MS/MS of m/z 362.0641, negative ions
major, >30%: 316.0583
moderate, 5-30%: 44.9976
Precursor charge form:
[M+HCOO]-
Possible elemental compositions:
C15H15N3OS2 (+0.8 ppm), C10H18F2NO4PS (-1.0 ppm), C20H9F2NO (+2.1 ppm), C12H16FN3O2S2 (-2.8 ppm); 32 CHNOPSFCl formulas within 5 ppm
What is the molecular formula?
C15H15N3OS2
Which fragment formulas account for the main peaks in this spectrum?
316.0583 C15H14N3OS2-
What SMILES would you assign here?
Cc1csc(C(=O)NCc2cc(-c3cccs3)nn2C)c1
Which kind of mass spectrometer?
Orbitrap ID-X
Which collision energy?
20% (normalized)
